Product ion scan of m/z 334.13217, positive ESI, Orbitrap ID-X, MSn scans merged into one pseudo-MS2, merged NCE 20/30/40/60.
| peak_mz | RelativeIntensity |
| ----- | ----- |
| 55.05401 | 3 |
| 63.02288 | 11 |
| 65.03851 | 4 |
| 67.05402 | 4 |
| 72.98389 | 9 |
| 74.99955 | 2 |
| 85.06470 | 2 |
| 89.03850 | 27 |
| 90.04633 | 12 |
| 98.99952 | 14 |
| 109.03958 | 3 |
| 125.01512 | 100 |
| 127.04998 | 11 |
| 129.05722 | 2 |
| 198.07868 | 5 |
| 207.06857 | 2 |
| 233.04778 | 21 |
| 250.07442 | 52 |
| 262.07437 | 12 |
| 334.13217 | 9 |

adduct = [M+H]+
candidate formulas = C10H20ClN9S (-0.6 ppm), C17H20ClN3O2 (+1.5 ppm), C16H25Cl2NO2 (-4.0 ppm); 27 CHNOPSFCl formulas within 5 ppm
formula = C17H20ClN3O2
fragments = 250.07442 C12H13ClN3O+; 125.01512 C7H6Cl+; 89.03850 C7H5+
groups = amide; benzene ring; pyrazole; aryl chloride
smiles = Cc1cc(C(=O)NCc2ccccc2Cl)n(C2CCOCC2)n1
